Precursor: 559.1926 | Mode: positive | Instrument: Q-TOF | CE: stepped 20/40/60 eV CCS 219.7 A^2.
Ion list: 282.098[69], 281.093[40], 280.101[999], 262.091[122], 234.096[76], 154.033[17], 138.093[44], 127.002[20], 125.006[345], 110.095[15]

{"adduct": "[2M+H]+", "neutral_mass": "279.0929", "formula": "C14H17NO3S", "fragments": "280.101 C14H18NO3S+, 138.093 C8H12NO+, 125.006 C6H5OS+", "rdbe": "7", "smiles": "Cc1cscc1C(=O)N1CC2CCC1C(C(=O)O)C2"}
